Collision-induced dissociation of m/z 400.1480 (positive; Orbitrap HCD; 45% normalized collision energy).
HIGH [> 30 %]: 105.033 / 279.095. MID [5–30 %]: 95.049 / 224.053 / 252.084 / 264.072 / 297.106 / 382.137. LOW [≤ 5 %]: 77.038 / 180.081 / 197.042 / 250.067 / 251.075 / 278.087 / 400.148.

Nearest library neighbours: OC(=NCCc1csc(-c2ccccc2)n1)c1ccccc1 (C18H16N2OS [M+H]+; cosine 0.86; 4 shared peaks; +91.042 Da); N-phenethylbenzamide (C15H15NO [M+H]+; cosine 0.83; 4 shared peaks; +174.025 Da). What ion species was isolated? [M+H]+. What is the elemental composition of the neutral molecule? C24H21N3OS. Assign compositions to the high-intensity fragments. 382.137 C24H20N3S+, 279.095 C17H15N2S+, 278.087 C17H14N2S+, 264.072 C16H12N2S+, 105.033 C7H5O+, 77.038 C6H5+. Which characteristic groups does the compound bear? amide; benzene ring; pyridine; thiazole. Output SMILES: n1ccc(-c2sc(CC)nc2-c2cccc(C)c2)cc1NC(=O)c1ccccc1.
